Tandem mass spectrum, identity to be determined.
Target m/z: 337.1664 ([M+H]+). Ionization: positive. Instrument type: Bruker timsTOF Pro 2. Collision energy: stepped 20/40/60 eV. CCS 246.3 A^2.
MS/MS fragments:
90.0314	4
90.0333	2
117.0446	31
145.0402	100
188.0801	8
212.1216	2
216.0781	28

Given [M+H]+, one obtains M = 337.1664 - 1.0073 = 336.1591 Da.
Elemental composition C19H20N4O2 (+1.5 ppm, RDBE 12), picked from 44 formulas within 10 ppm.
Fragment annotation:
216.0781 C11H10N3O2+, loss of C8H11N
188.0801 C10H10N3O+, loss of C9H11NO
145.0402 C8H5N2O+, loss of C11H16N2O
117.0446 C7H5N2+, loss of C12H16N2O2
These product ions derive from CCc1ccccc1NC(=O)CN(C)C(=O)c1ccc2[nH]cnc2c1, molecular formula C19H20N4O2.
